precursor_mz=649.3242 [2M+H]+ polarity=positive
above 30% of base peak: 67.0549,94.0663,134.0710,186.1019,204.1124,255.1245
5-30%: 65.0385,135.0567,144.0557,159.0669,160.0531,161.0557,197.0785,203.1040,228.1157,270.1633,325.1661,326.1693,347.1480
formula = C18H20N4O2
precursor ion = C36H41N8O4+
smiles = CC(C)C(=O)Nc1cccc(-c2noc(C3(C#N)CCCC3)n2)c1
instrument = Bruker timsTOF Pro 2
collision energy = 60 eV
ccs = 245.7
